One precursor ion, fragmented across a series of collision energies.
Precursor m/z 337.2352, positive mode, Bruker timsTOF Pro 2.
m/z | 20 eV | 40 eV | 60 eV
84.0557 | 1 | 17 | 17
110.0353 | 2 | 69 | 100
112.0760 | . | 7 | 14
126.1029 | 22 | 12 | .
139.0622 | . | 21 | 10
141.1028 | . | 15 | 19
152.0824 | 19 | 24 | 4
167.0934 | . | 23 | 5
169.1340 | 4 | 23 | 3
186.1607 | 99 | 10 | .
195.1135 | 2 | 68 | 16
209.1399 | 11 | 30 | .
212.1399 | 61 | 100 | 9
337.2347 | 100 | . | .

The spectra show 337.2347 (C16H29N6O2+) as the strongest signal at low energy, with 110.0353 (C4H4N3O+) taking its place at high energy.
Adduct: [M+H]+
Key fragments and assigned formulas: 212.1399 C10H18N3O2+, 209.1399 C10H17N4O+, 195.1135 C10H15N2O2+, 186.1607 C9H20N3O+, 169.1340 C9H17N2O+, 167.0934 C7H11N4O+, 152.0824 C7H10N3O+, 141.1028 C7H13N2O+
Which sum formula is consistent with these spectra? C16H28N6O2
Connectivity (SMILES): CC(C)n1nccc1NC(=O)NCCCN1CCC(C(N)=O)CC1
